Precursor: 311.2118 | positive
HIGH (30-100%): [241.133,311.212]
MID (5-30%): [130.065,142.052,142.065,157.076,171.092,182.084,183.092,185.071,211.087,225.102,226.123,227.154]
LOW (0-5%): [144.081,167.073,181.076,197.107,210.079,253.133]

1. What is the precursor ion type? [M+H]+
2. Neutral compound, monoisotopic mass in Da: 310.2045
3. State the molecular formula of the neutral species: C20H26N2O
4. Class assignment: Benzoquinolines
5. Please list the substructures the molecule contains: ketone, benzene ring, pyridine
6. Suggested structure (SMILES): CCCCCNc1c2c(nc3ccccc13)CC(C)(C)CC2=O
7. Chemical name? 3,3-dimethyl-9-(pentylamino)-3,4-dihydro-1(2H)-acridinone
8. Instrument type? Orbitrap ID-X, MSn scans merged into one pseudo-MS2
9. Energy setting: merged NCE 20/40/60
